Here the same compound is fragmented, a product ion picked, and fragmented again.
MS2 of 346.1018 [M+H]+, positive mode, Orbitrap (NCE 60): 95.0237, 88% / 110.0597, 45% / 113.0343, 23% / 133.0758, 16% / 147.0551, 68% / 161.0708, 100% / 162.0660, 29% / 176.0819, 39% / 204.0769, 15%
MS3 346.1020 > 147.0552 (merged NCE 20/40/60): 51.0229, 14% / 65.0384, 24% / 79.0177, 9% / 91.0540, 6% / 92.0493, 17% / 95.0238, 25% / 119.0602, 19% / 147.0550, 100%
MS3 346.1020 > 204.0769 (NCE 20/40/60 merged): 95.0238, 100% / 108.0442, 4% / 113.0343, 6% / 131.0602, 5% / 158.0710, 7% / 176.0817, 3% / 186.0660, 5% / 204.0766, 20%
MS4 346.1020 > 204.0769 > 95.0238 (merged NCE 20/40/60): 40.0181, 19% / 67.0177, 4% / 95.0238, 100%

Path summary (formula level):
C17H17FN3O2S+ -(C9H10FNOS)-> C8H7N2O+
C17H17FN3O2S+ -(C7H7FS)-> C10H10N3O2+
1. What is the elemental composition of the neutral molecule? C17H16FN3O2S
2. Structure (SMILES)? Cn1nccc1-c1ccc(CNC(=O)CSc2ccc(F)cc2)o1
